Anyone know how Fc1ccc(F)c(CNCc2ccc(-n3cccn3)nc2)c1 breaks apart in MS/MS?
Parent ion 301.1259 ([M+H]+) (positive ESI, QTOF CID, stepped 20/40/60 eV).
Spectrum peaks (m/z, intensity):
strong (>30%): 160.088 [C9H10N3+] 301.127 [C16H15F2N4+]
medium (5-30%): 78.034 [C5H4N+] 92.050 [C6H6N+] 117.057 127.036 [C7H5F2+] 131.061 146.072 [C8H8N3+] 159.079 [C9H9N3+]
weak (<5%): 65.039 91.054 [C7H7+] 119.061 [C7H7N2+] 132.067 133.076 145.064 [C8H7N3+] 173.083 [C9H9N4+]
